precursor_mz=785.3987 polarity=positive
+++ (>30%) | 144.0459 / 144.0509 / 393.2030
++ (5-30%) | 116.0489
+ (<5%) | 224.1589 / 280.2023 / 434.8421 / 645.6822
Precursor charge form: [2M+H]+
So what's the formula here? C21H24N6O2
Annotate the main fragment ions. 393.2030 C21H25N6O2+; 144.0459 C9H6NO+; 116.0489 C8H6N+
Elucidated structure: O=C(c1cccc2[nH]ccc12)N1CCN(c2cc(N3CCOCC3)ncn2)CC1
Instrument: Bruker timsTOF Pro 2
Energy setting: 60 eV
Collision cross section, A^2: 284.9
